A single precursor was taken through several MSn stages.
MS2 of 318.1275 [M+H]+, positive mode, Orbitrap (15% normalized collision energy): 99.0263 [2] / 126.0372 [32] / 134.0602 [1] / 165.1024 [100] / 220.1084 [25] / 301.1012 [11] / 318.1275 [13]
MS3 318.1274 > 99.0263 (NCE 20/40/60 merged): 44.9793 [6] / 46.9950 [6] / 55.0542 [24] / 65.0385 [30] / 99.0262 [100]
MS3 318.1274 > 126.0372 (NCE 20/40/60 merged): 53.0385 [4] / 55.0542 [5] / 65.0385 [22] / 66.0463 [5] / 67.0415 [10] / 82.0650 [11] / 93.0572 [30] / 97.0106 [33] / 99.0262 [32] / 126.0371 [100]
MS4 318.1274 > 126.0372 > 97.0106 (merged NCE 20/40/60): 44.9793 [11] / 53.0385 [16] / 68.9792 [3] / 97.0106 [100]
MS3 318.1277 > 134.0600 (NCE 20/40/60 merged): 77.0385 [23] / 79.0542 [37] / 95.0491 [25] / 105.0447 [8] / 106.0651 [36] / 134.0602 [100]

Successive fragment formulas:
C16H20N3O2S+ -(C11H13N3O2)-> C5H7S+
C16H20N3O2S+ -(C10H12N2O2)-> C6H8NS+ -(CH3N)-> C5H5S+
C16H20N3O2S+ -(C8H12N2OS)-> C8H8NO+
1. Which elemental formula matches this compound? C16H19N3O2S
2. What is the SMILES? CNC(=O)c1ccc(NC(=O)C(N)Cc2cccs2)c(C)c1
